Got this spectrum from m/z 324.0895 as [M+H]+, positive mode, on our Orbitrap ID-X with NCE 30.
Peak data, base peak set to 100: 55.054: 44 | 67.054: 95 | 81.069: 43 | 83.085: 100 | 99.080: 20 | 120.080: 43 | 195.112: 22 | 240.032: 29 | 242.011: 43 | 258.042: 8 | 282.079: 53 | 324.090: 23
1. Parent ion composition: C15H18NO5S+
2. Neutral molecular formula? C15H17NO5S
3. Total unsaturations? 8
4. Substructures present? carboxylic acid; amide; sulfone; benzene ring
5. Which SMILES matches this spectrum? O=S(C)(=O)c1cc(NC(=O)CC2C=CCC2)cc(C(=O)O)c1
